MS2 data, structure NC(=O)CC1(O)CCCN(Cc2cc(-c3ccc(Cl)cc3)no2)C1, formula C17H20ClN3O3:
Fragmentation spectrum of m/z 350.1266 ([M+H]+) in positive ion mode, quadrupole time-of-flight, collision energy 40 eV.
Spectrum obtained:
strong (>30%): 153.103 136.076
medium (5-30%): 192.021 164.026 287.095 112.076 124.077 108.081 154.087 171.114 110.097 230.074 96.081 81.070
